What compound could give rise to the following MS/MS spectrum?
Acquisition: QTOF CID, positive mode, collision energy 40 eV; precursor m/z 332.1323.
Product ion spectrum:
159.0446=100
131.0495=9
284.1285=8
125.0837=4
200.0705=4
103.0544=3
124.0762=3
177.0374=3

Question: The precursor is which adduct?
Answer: [M+H]+
Question: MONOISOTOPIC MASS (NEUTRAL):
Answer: 331.1242
Question: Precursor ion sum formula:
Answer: C18H22NO3S+
Question: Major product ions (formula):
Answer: 284.1285 C17H18NO3+, 200.0705 C12H10NO2+, 159.0446 C10H7O2+, 131.0495 C9H7O+, 125.0837 C7H11NO+
Question: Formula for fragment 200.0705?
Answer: C12H10NO2+
Question: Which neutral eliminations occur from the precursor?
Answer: CH4S (methanethiol) to 284.1285
Question: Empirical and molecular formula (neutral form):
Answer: C18H21NO3S
Question: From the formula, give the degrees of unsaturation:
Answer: 9
Question: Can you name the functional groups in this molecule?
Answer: amide; thioether; benzene ring; morpholine; furan
Question: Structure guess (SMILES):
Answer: CSCc1c(C(=O)N2CCOC3CCCC32)oc2ccccc12
Question: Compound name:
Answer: rac-(4aR,7aS)-4-{3-[(methylsulfanyl)methyl]-1-benzofuran-2-carbonyl}-octahydrocyclopenta[b][1,4]oxazine
